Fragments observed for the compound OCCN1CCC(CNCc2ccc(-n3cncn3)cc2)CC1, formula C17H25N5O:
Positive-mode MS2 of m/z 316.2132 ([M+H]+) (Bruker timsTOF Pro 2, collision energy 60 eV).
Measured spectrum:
- DOMINANT (30-100%): 104.050 / 142.124 / 77.039
- INTERMEDIATE (5-30%): 98.097 / 131.061 / 82.066 / 78.034 / 158.071 / 88.076
- MINOR (0-5%): 69.070 / 100.077 / 124.112 / 70.066 / 114.092
CCS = 170.4
